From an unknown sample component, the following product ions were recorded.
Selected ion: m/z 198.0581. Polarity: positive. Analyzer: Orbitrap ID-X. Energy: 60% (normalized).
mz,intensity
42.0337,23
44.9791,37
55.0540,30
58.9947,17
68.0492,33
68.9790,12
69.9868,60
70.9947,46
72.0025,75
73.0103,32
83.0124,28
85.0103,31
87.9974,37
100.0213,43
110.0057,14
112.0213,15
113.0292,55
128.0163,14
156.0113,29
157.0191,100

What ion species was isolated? [M+H]+. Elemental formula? C9H11NO2S. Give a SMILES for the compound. Cc1nc(CC2CC2)sc1C(=O)O. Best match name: 2-(cyclopropylmethyl)-4-methyl-1,3-thiazole-5-carboxylic acid.
